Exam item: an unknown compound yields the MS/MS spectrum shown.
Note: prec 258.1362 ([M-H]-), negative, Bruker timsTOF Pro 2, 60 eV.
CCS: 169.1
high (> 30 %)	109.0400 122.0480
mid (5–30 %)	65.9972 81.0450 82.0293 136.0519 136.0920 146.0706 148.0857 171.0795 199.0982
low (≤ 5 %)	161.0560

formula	C13H17N5O
smiles	Cc1cc(=O)[nH]c(CNc2nc(C)nc(C)c2C)n1
